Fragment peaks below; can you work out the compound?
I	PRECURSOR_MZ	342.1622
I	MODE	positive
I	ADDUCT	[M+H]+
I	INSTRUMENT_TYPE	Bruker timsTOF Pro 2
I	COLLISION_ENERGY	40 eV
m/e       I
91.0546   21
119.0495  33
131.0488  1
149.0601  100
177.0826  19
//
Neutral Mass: 341.1540
Precursor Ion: C19H21FN3O2+
Fragments: 149.0601 C9H9O2+; 119.0495 C8H7O+; 91.0546 C7H7+
Diagnostic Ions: 91.0546 = benzyl/tropylium
Formula: C19H20FN3O2
Rdbe: 11
Groups: secondary amine; benzene ring; imidazole; aryl fluoride
Smiles: CCn1c(CNC(C)c2ccc3c(c2)OCO3)nc2cc(F)ccc21
